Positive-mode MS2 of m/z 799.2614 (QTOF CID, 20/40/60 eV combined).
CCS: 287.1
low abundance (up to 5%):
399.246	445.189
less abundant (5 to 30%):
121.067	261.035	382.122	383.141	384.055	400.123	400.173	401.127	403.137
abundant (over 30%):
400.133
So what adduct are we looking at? [2M+H]+
neutral_monoisotopic_mass: 399.1253
Parent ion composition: C40H43N6O8S2+
m/z 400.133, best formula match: C20H22N3O4S+
Identify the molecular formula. C20H21N3O4S
DBE: 12
Which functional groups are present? amide; alcohol; sulfonamide; benzene ring; pyridine; pyrrolidine
Please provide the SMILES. O=C(Nc1ccc(S(=O)(=O)N2CC3CC4CC3C2C4O)cc1)c1ccccn1
